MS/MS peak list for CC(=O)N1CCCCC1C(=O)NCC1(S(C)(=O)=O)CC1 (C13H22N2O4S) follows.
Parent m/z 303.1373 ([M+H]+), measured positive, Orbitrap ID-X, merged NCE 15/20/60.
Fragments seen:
strong (>30%): 84.0809 [C5H10N+] 126.0913 [C7H12NO+] 154.0862 [C8H12NO2+]
weak (<5%): 56.0496 [C3H6N+]
